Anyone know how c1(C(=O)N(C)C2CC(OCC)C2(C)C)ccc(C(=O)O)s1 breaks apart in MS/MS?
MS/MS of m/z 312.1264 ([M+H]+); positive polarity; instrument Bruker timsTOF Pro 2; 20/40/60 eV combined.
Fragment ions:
154.980	100	C6H3O3S+
110.991	38	C5H3OS+
266.085	27	C13H16NO3S+
81.071	25	C6H9+
312.127	14	C15H22NO4S+
79.055	8	C6H7+
127.113	8	C8H15O+
82.996	5	C4H3S+
112.113	3	C7H14N+
99.081	3	C6H11O+
224.038	2	C10H10NO3S+
186.022	2	C7H8NO3S+
